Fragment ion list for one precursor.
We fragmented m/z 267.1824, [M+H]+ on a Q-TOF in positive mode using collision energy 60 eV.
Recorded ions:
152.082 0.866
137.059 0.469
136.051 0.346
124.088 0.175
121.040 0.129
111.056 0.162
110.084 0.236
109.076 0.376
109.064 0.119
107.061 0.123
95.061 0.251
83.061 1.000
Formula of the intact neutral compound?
C13H22N4O2
Molecular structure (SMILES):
Cc1nn(C)c(C)c1NC(=O)N1CCCOC(C)C1
